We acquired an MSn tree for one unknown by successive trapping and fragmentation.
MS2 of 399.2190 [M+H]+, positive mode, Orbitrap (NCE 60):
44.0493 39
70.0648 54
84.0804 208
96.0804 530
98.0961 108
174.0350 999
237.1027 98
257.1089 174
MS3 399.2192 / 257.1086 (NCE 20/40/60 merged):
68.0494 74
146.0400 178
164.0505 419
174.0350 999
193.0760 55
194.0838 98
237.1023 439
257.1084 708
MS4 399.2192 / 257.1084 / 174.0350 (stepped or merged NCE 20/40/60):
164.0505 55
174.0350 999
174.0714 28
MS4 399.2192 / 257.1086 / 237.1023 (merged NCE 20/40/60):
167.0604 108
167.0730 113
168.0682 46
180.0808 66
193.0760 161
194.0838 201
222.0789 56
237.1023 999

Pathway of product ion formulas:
C22H28FN4O2+, minus C7H14N2O gives C15H14FN2O+, minus C5H9N gives C10H5FNO+
C22H28FN4O2+, minus C7H14N2O gives C15H14FN2O+, minus FH gives C15H13N2O+
Question: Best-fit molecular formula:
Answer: C22H27FN4O2
Question: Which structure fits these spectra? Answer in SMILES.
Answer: CN(C(=O)c1cc2cccnc2cc1F)C1CCN(CC(=O)N2CCCC2)CC1
